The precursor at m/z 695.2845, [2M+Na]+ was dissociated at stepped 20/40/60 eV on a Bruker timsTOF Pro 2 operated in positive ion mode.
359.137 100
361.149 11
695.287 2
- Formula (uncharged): C20H20N2O3
